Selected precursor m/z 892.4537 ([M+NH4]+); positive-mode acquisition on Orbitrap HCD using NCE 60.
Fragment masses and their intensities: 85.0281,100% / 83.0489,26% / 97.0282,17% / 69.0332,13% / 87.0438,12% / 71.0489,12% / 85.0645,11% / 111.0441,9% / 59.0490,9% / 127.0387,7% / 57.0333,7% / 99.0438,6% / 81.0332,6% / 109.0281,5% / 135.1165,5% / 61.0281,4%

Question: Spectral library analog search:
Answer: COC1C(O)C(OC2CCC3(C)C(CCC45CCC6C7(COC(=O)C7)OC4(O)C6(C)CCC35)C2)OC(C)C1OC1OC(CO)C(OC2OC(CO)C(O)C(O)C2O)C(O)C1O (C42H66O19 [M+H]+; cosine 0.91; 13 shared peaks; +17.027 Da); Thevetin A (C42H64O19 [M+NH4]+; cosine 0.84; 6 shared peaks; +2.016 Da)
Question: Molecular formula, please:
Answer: C42H66O19
Question: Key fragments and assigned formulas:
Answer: 127.0387 C6H7O3+, 97.0282 C5H5O2+, 87.0438 C4H7O2+, 85.0281 C4H5O2+, 71.0489 C4H7O+, 69.0332 C4H5O+, 59.0490 C3H7O+, 57.0333 C3H5O+
Question: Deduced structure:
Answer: C1CC2CC(OC3OC(C)C(OC4OC(CO)C(OC5OC(CO)C(O)C(O)C5O)C(O)C4O)C(OC)C3O)CCC2(C)C2CCC34COC5(COC(=O)C5)C3CCC4(O)C12
